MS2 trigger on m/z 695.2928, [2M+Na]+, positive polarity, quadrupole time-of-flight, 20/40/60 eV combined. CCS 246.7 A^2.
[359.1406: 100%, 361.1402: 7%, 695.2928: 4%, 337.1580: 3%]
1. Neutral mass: 336.1508
2. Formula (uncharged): C17H24N2O3S
